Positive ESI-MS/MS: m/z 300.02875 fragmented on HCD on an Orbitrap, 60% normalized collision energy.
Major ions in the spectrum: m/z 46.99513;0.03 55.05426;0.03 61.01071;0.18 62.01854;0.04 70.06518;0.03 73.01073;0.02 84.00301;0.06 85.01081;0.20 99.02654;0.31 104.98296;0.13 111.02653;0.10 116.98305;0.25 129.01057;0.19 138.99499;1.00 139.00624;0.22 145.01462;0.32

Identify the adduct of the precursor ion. [M+H-H2O]+. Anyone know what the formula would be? C13H16ClNO2S2. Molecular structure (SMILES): O=C(NCC1(O)CSCCSC1)c1cccc(Cl)c1.
